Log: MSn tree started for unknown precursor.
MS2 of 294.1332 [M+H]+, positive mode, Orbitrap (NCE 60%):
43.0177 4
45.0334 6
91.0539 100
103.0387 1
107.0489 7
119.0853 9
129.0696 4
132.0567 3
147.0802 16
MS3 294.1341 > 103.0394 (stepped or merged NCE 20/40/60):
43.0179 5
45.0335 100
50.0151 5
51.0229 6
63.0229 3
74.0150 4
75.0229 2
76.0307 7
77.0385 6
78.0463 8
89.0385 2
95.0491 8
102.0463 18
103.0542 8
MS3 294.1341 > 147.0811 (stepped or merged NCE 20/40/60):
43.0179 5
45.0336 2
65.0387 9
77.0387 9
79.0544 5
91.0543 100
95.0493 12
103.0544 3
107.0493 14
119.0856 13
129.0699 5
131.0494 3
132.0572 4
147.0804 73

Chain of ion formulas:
C15H20NO5+ -(C11H13NO2)-> C4H7O3+
C15H20NO5+ -(C5H9NO4)-> C10H11O+
formula: C15H19NO5
smiles: C1(NC(=O)COCC(=O)OC)CC(C)Oc2ccccc21
